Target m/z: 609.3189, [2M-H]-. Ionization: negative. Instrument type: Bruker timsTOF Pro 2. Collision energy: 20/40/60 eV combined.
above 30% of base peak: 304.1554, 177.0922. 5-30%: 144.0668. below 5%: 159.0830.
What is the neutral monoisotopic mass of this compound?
305.1627
Give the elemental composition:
C17H23NO4
Proposed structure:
Cc1ccccc1C(C)CC(=O)N1CCOC(CC(=O)O)C1
